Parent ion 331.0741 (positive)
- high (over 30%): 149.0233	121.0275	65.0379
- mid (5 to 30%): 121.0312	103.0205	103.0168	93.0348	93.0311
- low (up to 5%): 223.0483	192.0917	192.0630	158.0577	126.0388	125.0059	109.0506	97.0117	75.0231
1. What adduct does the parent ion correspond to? [M+H]+
2. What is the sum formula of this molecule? C16H14N2O4S
3. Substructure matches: carboxylic acid; amide; lactam; benzene ring; piperazine; thiophene
4. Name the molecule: 4-[3-oxo-2-(thiophen-2-yl)piperazine-1-carbonyl]benzoic acid
5. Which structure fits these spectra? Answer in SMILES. O=C(O)c1ccc(C(=O)N2CCNC(=O)C2c2cccs2)cc1
6. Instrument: Bruker timsTOF Pro 2
7. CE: 60 eV
8. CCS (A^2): 176.3
